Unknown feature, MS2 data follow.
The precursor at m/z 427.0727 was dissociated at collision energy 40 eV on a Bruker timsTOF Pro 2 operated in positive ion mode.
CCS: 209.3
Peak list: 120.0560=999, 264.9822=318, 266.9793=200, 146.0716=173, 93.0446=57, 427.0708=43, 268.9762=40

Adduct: [M+H]+
Formula: C21H16Cl2N4O2
Smiles: c1(Cl)c(Cl)cccc1Oc1ccc(C(=O)NC(C)c2nnc3ccccn23)cc1
